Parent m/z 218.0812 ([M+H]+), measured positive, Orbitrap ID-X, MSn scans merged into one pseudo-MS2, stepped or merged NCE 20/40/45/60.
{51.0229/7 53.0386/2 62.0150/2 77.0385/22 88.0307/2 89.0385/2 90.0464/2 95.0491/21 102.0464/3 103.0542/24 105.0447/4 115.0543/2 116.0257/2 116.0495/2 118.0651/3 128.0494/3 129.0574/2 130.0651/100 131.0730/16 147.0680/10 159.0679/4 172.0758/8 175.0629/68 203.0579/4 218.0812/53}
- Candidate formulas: C12H11NO3 (+0.1 ppm), C7H12ClN5O (+4.1 ppm), C7H14F3NOS (-4.1 ppm), C6H12N5O2P (+4.9 ppm); 5 CHNOPSFCl formulas within 5 ppm
- Predicted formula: C12H11NO3
- Peak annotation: 175.0629 C10H9NO2+; 130.0651 C9H8N+; 77.0385 C6H5+
- Substructures: carboxylic acid, methoxy, benzene ring, pyridine
- 2D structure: COc1ccc2nc(C)cc(C(=O)O)c2c1
